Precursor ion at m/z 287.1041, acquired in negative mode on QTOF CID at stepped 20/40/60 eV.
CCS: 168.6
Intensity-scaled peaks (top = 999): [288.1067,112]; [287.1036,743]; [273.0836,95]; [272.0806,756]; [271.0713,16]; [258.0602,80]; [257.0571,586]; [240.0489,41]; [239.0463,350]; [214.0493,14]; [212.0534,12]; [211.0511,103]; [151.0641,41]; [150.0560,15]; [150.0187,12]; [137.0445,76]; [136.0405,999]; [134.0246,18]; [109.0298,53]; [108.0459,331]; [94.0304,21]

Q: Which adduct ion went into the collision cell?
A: [M-H]-
Q: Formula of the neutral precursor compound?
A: C15H16N2O4
Q: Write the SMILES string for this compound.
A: COc1cc(C)c(NC(=O)c2cccnc2O)cc1OC
